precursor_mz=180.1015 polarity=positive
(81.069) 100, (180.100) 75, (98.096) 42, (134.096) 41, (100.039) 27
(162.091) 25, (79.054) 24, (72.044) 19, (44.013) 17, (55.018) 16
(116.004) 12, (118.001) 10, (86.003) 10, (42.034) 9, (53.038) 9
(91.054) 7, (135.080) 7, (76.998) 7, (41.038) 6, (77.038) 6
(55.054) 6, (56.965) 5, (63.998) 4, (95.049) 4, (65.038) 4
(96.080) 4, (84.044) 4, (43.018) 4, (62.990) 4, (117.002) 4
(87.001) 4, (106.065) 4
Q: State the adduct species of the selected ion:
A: [M+H-H2O]+
Q: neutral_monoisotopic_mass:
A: 197.1052
Q: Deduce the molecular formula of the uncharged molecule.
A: C10H15NO3
Q: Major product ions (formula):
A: 162.091 C10H12NO+, 135.080 C9H11O+, 134.096 C9H12N+, 98.096 C6H12N+, 55.054 C4H7+, 55.018 C3H3O+, 42.034 C2H4N+, 41.038 C3H5+
Q: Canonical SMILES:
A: CC(C)(C)c1cnc(CCC(=O)O)o1
Q: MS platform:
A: Orbitrap ID-X, MSn scans merged into one pseudo-MS2
Q: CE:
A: stepped or merged NCE 20/30/40/60
